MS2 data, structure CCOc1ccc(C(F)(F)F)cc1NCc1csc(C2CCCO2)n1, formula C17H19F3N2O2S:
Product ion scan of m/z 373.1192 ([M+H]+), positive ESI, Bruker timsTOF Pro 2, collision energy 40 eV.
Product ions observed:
- +++ 30-100%: 71.0494 [C4H7O+] 168.0482 [C8H10NOS+] 283.0723
- ++ 5-30%: 254.0322 [C11H8F2N2OS+]
- + 0-5%: 170.0444 285.0689 [C15H13N2O2S+]
Collision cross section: 179.3
